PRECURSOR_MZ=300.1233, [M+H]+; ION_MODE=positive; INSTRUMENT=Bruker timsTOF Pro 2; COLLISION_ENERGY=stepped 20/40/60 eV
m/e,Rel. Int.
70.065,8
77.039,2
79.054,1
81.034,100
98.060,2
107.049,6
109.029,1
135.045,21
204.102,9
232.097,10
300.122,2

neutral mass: 299.1158
precursor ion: C17H18NO4+
formula: C17H17NO4
rdbe: 10
groups: amide; benzene ring; furan
smiles: C1Oc2ccccc2OC1C(=O)N(Cc1ccco1)C1CC1
